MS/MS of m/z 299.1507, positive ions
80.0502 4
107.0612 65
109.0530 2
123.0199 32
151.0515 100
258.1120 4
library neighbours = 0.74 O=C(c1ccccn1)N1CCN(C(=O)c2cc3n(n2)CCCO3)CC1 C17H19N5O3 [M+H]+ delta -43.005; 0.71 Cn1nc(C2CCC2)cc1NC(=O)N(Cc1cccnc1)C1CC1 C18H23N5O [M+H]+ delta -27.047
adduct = [M+H]+
candidate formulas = C13H27FO2S2 (-0.8 ppm), C16H18N4O2 (+1.5 ppm), C11H21F3N4S (-1.6 ppm), C8H23ClN8S (-6.9 ppm), C14H17F3N4 (+9.7 ppm); 28 CHNOPSFCl formulas within 10 ppm
formula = C16H18N4O2
smiles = C(=C)CC(NC(=O)c1cnn2c1OCCC2)c1ccncc1
instrument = Bruker timsTOF Pro 2
collision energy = 40 eV
ccs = 176.6
